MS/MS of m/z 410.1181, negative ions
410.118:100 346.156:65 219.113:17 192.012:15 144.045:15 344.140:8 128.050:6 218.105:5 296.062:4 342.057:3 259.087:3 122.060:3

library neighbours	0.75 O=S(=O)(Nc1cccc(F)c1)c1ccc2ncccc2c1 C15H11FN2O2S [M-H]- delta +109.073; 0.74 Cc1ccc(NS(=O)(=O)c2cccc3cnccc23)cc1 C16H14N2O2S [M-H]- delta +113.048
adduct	[M-H]-
formula	C21H21N3O4S
fragments	296.062 C16H12N2O2S-, 219.113 C12H15N2O2-, 218.105 C12H14N2O2-, 192.012 C9H6NO2S-
smiles	O=C(Cc1ccc(NS(=O)(=O)c2cccc3cccnc23)cc1)N1CCOCC1
instrument	Orbitrap ID-X
collision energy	merged NCE 20/45/60
